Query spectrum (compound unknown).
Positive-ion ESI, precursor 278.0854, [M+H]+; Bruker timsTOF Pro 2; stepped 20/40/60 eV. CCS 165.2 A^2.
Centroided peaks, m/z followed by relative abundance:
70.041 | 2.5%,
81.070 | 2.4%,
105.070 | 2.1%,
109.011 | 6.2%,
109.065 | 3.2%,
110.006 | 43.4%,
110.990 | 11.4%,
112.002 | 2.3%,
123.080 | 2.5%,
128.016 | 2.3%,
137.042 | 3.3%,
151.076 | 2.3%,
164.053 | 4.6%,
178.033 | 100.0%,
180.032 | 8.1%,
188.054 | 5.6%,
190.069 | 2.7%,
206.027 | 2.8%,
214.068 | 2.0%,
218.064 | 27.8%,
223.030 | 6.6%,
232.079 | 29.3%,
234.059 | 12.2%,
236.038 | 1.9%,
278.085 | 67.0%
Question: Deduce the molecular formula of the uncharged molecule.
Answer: C14H15NO3S
Question: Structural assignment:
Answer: O=C(Cc1nc(-c2cccs2)oc1C)OCC(=C)C
